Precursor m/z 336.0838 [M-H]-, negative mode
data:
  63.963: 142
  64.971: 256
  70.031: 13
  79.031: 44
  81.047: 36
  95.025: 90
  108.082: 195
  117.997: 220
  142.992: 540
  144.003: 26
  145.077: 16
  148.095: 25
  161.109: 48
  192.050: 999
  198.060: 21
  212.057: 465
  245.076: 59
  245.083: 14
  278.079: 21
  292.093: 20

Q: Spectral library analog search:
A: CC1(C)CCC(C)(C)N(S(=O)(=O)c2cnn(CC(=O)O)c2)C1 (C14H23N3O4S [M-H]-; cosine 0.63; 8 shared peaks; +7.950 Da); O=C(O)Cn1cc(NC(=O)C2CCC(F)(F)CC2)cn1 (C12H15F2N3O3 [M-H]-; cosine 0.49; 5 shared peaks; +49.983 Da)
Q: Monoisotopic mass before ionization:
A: 337.0908
Q: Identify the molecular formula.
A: C12H17F2N3O4S
Q: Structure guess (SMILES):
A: CC1CN(S(=O)(=O)c2cnn(CC(=O)O)c2)CC(C)C1(F)F
Q: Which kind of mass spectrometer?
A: Bruker timsTOF Pro 2
Q: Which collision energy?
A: 40 eV
Q: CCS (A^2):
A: 169.2
